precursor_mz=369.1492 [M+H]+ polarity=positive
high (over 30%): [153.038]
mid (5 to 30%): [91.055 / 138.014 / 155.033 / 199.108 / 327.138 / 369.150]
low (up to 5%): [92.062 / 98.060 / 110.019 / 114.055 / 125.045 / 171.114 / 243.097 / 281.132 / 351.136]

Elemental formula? C17H24N2O5S
Precursor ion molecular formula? C17H25N2O5S+
Unsaturation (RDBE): 7
SMILES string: CCc1sc(C(=O)N2CCOC(CN(CC(=O)O)C(C)=O)C2)cc1C
Instrument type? Bruker timsTOF Pro 2
Energy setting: 20/40/60 eV combined
CCS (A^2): 187.1
